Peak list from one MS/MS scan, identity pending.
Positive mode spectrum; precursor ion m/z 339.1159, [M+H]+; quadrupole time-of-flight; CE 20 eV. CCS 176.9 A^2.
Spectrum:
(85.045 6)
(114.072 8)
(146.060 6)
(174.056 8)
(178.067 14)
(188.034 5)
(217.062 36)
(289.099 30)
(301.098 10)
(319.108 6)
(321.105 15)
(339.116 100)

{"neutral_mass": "338.1078", "precursor_ion": "C16H17F2N2O4+", "formula": "C16H16F2N2O4", "smiles": "O=C(c1cc(-c2cccc(O)c2)on1)N1CCC(F)(F)C(CO)C1"}
